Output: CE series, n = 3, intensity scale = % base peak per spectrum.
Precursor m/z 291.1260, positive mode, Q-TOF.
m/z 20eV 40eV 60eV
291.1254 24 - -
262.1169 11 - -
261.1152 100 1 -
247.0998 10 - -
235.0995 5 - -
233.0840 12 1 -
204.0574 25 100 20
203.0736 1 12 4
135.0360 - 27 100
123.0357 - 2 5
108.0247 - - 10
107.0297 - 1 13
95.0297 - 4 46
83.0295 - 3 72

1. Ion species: [M+H]+
2. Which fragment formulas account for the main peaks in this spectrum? 261.1152 C13H14FN4O+, 233.0840 C11H10FN4O+, 204.0574 C10H7FN3O+, 203.0736 C10H8FN4+, 95.0297 C6H4F+
3. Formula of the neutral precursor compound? C14H15FN4O2
4. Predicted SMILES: Cc1nc(C(=O)N2CCCOC2)nn1-c1ccc(F)cc1
